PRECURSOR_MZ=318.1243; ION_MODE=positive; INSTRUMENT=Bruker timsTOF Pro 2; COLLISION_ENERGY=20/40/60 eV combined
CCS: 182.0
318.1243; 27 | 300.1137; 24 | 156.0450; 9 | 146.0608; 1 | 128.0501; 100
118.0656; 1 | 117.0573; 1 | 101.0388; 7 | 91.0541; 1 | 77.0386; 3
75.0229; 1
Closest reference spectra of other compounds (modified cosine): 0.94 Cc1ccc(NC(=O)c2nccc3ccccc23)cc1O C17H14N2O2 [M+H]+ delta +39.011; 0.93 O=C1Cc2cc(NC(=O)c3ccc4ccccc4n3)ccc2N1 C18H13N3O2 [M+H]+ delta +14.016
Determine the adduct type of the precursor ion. [M+H]+
What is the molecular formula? C19H15N3O2
Which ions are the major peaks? 300.1137 C19H14N3O+, 156.0450 C10H6NO+, 128.0501 C9H6N+
Deduced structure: O=C1CCc2cc(NC(=O)c3ccc4ccccc4n3)ccc2N1
Which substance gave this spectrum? N-(2-oxo-1,2,3,4-tetrahydroquinolin-6-yl)quinoline-2-carboxamide
